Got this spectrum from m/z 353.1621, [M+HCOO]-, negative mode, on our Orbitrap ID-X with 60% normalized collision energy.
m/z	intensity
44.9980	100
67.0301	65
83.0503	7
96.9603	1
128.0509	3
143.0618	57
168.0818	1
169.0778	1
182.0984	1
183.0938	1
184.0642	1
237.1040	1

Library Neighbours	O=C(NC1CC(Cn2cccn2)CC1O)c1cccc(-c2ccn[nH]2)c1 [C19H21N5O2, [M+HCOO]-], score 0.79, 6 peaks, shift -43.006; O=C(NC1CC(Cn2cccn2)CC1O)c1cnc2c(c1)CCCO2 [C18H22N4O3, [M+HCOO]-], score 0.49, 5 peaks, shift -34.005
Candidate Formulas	C18H20N4O (+0.6 ppm), C15H29FOS2 (-1.6 ppm), C10H24N6O3S (+2.7 ppm), C13H20F4N4 (+4.8 ppm); 12 CHNOPSFCl formulas within 5 ppm
Formula	C18H20N4O
Fragments	143.0618 C9H7N2-; 83.0503 C5H7O-; 67.0301 C3H3N2-
Smiles	OC1CC(Cn2cccn2)CC1Nc1ccnc2ccccc12
Name	rac-(1R,2R)-4-[(1H-pyrazol-1-yl)methyl]-2-[(quinolin-4-yl)amino]cyclopentan-1-ol
